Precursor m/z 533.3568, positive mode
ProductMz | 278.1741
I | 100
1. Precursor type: [2M+Na]+
2. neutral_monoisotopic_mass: 255.1834
3. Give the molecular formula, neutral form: C14H25NO3
4. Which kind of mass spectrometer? Bruker timsTOF Pro 2
5. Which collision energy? 60 eV
6. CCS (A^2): 232.4
